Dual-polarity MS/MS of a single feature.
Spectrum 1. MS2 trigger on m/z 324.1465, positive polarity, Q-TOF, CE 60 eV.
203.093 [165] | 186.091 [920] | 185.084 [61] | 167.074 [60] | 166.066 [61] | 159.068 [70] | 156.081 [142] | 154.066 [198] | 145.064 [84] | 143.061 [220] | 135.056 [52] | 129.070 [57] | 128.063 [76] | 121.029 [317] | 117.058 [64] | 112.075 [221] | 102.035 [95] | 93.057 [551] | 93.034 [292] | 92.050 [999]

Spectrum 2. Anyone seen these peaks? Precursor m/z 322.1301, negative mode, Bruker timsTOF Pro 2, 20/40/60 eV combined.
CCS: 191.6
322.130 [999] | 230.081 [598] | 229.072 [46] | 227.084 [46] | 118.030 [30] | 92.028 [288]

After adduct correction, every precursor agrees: 323.1392 from 324.1465 as [M+H]+; 323.1374 from 322.1301 as [M-H]-.
Q: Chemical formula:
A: C17H17N5O2
Q: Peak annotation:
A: from the [M+H]+ precursor, 186.091 C12H12NO+; 121.029 C7H5O2+; 93.057 C6H7N+; 93.034 C6H5O+; 92.050 C6H6N+
Q: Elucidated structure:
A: Cc1nc(NC(=O)c2cccc(OCc3cccnc3)c2)nn1C
